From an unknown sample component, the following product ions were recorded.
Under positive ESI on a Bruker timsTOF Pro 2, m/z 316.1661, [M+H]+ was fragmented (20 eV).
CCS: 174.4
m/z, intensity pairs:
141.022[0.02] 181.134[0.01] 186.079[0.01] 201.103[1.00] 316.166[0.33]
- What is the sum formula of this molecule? C17H21N3O3
- Deduced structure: COc1cccc(C(NC(=O)C2CCCO2)c2nccn2C)c1
